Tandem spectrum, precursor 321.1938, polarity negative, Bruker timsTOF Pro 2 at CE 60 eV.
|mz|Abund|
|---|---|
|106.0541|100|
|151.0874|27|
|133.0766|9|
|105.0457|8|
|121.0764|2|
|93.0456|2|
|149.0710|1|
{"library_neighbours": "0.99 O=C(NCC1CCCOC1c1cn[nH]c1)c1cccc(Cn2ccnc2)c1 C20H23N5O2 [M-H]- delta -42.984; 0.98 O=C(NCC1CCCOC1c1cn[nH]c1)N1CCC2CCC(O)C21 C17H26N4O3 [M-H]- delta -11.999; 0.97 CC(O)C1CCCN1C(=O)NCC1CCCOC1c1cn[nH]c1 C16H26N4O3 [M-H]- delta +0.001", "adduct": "[M-H]-", "neutral_mass": "322.2005", "formula": "C16H26N4O3", "smiles": "CC1C(O)CCCN1C(=O)NCC1CCCOC1c1cn[nH]c1"}
